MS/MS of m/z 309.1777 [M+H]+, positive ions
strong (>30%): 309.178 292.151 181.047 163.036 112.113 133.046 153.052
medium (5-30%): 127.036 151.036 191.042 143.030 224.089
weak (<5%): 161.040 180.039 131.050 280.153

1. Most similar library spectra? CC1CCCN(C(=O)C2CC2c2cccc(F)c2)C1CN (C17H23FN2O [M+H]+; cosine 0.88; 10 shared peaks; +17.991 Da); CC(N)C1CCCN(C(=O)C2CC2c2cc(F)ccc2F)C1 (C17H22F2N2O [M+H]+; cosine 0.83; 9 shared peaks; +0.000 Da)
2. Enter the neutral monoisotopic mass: 308.1700
3. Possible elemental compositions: C19H26ClF (-0.9 ppm), C17H22F2N2O (+1.3 ppm), C16H27ClF2O (-4.6 ppm), C20H21FN2 (+5.0 ppm); 21 CHNOPSFCl formulas within 10 ppm
4. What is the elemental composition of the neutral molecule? C17H22F2N2O
5. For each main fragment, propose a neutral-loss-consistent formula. 292.151 C17H20F2NO+, 224.089 C12H12F2NO+, 181.047 C10H7F2O+, 163.036 C10H5F2+, 153.052 C9H7F2+, 151.036 C9H5F2+, 127.036 C7H5F2+, 112.113 C7H14N+
6. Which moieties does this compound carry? amide, primary amine, benzene ring, piperidine, aryl fluoride
7. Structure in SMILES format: CC(N)C1CCCN(C(=O)C2CC2c2cccc(F)c2F)C1
8. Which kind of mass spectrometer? Bruker timsTOF Pro 2
9. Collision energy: stepped 20/40/60 eV
10. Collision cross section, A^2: 171.5
